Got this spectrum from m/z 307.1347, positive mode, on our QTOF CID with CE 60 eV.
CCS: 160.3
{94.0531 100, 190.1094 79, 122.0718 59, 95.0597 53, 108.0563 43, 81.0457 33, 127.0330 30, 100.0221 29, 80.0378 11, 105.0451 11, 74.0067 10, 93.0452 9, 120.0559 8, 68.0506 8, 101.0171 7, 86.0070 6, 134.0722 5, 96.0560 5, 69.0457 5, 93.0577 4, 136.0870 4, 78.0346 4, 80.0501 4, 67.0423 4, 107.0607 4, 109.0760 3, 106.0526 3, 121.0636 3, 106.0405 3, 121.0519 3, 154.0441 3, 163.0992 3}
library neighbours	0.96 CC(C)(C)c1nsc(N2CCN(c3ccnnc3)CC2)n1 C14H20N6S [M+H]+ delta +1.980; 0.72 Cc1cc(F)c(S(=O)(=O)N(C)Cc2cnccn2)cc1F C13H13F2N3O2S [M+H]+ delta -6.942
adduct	[M+H]+
neutral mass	306.1263
formula	C13H18N6OS
fragments	127.0330 C5H7N2S+, 122.0718 C6H8N3+, 120.0559 C6H6N3+, 108.0563 C5H6N3+, 105.0451 C6H5N2+, 93.0452 C5H5N2+, 81.0457 C4H5N2+, 80.0378 C4H4N2+
smiles	COCCc1nsc(N2CCN(c3ccnnc3)CC2)n1
